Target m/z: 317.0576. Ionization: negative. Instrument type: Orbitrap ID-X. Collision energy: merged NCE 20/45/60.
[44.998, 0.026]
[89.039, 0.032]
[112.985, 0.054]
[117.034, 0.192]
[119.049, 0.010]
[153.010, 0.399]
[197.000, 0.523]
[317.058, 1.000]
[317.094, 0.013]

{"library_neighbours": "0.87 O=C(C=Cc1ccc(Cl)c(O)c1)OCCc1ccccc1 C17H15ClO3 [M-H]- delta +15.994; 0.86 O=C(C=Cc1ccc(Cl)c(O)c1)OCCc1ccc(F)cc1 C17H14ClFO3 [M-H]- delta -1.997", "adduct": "[M-H]-", "candidate_formulas": "C11H24ClO2PS2 (+1.5 ppm), C17H15ClO4 (-3.2 ppm), C15H14ClF3O2 (+4.5 ppm); 38 CHNOPSFCl formulas within 5 ppm", "formula": "C17H15ClO4", "precursor_ion": "C17H14ClO4-", "fragments": "197.000 C9H6ClO3-, 153.010 C8H6ClO-, 117.034 C8H5O-, 89.039 C7H5-", "smiles": "O=C(C=Cc1ccc(Cl)c(O)c1)OCCc1cccc(O)c1"}
